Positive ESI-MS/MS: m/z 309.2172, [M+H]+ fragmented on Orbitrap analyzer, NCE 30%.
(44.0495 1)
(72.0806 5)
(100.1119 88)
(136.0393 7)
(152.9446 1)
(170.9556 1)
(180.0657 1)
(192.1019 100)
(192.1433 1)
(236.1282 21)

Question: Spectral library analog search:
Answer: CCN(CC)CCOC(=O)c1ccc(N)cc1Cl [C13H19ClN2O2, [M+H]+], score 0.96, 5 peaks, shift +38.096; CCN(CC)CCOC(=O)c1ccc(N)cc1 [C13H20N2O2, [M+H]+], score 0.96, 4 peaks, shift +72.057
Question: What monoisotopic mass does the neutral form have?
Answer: 308.2100
Question: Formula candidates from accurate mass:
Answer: C17H28N2O3 (-0.2 ppm), C15H30F2N2S (+0.5 ppm), C10H28N8OS (-2.4 ppm), C10H25FN8O2 (+4.8 ppm); 7 CHNOPSFCl formulas within 5 ppm
Question: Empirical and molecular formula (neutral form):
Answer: C17H28N2O3
Question: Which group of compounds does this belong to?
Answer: Benzoic acids and derivatives
Question: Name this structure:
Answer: Oxybuprocaine
Question: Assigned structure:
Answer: C(C)CCOc1cc(C(=O)OCCN(CC)CC)ccc1N
